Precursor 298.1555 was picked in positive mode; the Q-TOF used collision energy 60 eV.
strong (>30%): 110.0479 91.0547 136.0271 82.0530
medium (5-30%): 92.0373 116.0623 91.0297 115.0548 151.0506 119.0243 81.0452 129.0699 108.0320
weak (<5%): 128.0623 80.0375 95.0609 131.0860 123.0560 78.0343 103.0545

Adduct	[M+H]+
Formula	C17H19N3O2
Groups	methoxy, urea, benzene ring, pyridine
Name	1-[cyclopropyl(phenyl)methyl]-3-(2-methoxypyridin-3-yl)urea
Smiles	COc1ncccc1NC(=O)NC(c1ccccc1)C1CC1
